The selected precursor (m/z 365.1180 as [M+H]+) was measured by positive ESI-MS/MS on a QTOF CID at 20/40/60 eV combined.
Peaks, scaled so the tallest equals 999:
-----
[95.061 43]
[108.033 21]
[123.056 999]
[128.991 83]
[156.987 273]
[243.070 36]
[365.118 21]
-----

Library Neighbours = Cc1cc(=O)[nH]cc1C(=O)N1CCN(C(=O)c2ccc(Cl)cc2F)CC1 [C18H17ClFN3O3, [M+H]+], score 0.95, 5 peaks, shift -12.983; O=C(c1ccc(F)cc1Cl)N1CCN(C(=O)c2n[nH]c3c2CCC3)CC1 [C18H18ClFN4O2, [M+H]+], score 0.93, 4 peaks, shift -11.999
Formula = C17H18ClFN4O2
Smiles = CCc1[nH]ncc1C(=O)N1CCN(C(=O)c2ccc(F)cc2Cl)CC1
